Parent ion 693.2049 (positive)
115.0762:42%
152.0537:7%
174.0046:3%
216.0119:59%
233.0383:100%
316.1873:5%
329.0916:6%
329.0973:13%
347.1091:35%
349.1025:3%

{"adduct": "[2M+H]+", "formula": "C14H19FN2O5S", "precursor_ion": "C28H39F2N4O10S2+", "fragments": "115.0762 C6H11O2+", "smiles": "CC(=O)Nc1cc(S(=O)(=O)NC(C)(C)CCC(=O)O)ccc1F", "instrument": "Bruker timsTOF Pro 2", "collision_energy": "stepped 20/40/60 eV", "ccs": "235.2"}
